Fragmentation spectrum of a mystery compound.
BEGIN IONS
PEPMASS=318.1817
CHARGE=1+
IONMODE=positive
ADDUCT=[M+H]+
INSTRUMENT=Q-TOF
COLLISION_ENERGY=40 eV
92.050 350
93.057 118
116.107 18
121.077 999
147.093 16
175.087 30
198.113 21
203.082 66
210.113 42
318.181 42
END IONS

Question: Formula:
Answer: C17H23N3O3
Question: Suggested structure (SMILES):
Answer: CCC1CN(C(=O)C2CC(=O)N(Cc3ccccn3)C2)CCO1
